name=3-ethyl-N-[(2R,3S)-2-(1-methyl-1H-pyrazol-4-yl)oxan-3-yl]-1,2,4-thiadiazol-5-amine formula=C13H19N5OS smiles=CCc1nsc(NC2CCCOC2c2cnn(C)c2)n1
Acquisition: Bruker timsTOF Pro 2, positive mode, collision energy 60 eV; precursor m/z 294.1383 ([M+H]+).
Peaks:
above 30% of base peak: [95.0605 [C5H7N2+]]
5-30%: [109.0762 [C6H9N2+] 123.0560 [C6H7N2O+] 137.0712 [C7H9N2O+]]
below 5%: [68.0494 [C4H6N+] 80.0498 [C5H6N+] 82.0651 [C5H8N+] 83.0604 [C4H7N2+]]
CCS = 166.4
